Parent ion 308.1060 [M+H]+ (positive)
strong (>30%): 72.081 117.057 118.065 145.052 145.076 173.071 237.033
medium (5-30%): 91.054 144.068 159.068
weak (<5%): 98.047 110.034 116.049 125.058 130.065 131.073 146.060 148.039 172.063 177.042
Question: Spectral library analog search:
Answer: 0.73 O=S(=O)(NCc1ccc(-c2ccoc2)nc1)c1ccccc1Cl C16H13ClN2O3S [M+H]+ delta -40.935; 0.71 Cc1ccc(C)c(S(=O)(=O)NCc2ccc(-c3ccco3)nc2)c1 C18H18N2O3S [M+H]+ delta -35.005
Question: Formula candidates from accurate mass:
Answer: C14H17N3O3S (-1.1 ppm), C10H21F3NO2PS (+1.5 ppm), C15H10FN7 (+1.8 ppm), C12H11F2N7O (-1.9 ppm), C9H17F4N3O2S (+3.1 ppm); 26 CHNOPSFCl formulas within 5 ppm
Question: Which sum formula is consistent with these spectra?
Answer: C14H17N3O3S
Question: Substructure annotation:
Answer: sulfonamide, pyridine, pyrrolidine, furan
Question: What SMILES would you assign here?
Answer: O=S(=O)(NCc1ccc(-c2ccco2)nc1)N1CCCC1
Question: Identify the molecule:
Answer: N-((6-(furan-2-yl)pyridin-3-yl)methyl)pyrrolidine-1-sulfonamide
Question: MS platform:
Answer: Orbitrap ID-X
Question: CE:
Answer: 60% (normalized)
